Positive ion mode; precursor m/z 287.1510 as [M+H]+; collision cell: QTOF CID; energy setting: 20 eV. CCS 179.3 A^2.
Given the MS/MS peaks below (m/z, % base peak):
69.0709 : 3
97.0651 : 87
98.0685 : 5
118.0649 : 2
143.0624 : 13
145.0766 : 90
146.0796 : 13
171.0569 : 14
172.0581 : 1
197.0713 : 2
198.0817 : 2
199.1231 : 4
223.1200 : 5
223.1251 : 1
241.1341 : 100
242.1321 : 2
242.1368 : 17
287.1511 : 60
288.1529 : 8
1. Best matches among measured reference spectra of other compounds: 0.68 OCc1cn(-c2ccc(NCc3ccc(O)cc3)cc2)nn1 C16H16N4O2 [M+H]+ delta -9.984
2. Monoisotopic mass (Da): 286.1430
3. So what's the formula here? C15H18N4O2
4. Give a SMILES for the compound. CC1(C)CC1C(=O)Nc1ccc(-n2cc(CO)nn2)cc1
